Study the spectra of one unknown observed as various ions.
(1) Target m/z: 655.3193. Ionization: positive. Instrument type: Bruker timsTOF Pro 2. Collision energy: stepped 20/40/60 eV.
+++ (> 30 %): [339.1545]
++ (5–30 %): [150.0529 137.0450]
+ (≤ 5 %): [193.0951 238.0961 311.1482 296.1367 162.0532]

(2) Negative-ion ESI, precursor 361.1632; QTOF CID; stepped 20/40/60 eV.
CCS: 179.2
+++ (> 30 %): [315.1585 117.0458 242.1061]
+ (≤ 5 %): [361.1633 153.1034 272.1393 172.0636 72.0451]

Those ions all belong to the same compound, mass 316.1650 from 655.3193 as [2M+Na]+, 316.1650 from 361.1632 as [M+HCOO]-.
1. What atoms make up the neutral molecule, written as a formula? C15H20N6O2
2. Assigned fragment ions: from the [2M+Na]+ precursor, 339.1545 C15H20N6NaO2+; 193.0951 C8H14N2NaO2+; 150.0529 C6H9NNaO2+
3. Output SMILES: CNC(=O)CC1(O)CCCN(c2nnnn2-c2ccccc2)C1
4. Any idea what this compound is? 2-[3-hydroxy-1-(1-phenyl-1H-1,2,3,4-tetrazol-5-yl)piperidin-3-yl]-N-methylacetamide
